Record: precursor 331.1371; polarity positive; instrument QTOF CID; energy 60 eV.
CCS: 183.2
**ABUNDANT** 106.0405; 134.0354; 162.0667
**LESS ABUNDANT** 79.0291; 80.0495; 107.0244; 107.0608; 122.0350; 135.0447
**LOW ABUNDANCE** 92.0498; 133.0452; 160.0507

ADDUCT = [M+H]+
NEUTRAL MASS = 330.1292
PRECURSOR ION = C17H17F2N4O+
FORMULA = C17H16F2N4O
SMILES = O=C(Nc1cnc(C2CC2)nc1)N1CCc2c(F)ccc(F)c2C1
